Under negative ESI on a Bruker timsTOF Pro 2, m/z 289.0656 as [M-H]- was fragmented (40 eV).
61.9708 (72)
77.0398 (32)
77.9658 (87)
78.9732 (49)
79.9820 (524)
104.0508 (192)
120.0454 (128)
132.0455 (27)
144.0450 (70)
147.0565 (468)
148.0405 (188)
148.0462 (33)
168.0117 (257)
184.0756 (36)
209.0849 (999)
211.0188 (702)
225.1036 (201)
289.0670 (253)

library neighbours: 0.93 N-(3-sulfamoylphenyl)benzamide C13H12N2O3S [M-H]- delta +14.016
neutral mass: 290.0725
formula: C14H14N2O3S
smiles: c1(S(N)(=O)=O)cc(NC(=O)c2ccccc2)ccc1C
